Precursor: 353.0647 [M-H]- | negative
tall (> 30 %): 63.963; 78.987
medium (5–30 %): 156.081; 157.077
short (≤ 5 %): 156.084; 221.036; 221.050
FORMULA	C15H18N2O4S2
FRAGMENTS	78.987 CH3O2S-, 63.963 O2S-
SMILES	Cc1cnc2c(S(=O)(=O)NC3(C)CCS(=O)(=O)C3)cccc2c1
NAME	3-methyl-N-(3-methyl-1,1-dioxo-1lambda6-thiolan-3-yl)quinoline-8-sulfonamide
INSTRUMENT	Bruker timsTOF Pro 2
COLLISION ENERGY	40 eV
CCS	178.3
